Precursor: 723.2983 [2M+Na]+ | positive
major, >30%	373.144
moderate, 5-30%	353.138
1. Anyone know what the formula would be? C20H19FN4O
2. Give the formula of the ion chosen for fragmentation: C40H38F2N8NaO2+
3. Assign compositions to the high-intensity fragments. 373.144 C20H19FN4NaO+; 353.138 C20H18N4NaO+
4. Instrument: Bruker timsTOF Pro 2
5. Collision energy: 20 eV
6. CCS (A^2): 280.7
